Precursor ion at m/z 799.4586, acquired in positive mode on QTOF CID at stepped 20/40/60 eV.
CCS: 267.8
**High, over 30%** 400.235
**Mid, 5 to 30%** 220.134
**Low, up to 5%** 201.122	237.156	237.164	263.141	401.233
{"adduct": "[2M+H]+", "formula": "C21H29N5O3", "rdbe": "10", "groups": "tertiary amine; urea; benzene ring; morpholine; pyrazole", "smiles": "C1COCCN1CCOc1cccc(CNC(=O)NC2CCc3[nH]ncc3C2)c1"}
